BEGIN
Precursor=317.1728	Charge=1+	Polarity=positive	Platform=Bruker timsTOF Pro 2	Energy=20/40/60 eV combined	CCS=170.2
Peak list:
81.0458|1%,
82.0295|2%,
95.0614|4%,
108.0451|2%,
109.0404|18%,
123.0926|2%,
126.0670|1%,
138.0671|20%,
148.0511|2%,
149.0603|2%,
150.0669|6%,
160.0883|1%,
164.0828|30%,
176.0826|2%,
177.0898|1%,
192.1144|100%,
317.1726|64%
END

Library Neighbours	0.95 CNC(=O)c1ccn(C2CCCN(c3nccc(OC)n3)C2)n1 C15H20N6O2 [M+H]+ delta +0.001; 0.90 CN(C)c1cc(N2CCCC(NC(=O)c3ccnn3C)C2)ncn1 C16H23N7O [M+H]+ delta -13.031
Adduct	[M+H]+
Formula	C15H20N6O2
Precursor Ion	C15H21N6O2+
Fragments	192.1144 C10H14N3O+, 164.0828 C8H10N3O+, 150.0669 C7H8N3O+, 138.0671 C6H8N3O+, 109.0404 C5H5N2O+, 95.0614 C5H7N2+
Smiles	COc1ccnc(NC2CCCN(c3nccn(C)c3=O)C2)n1
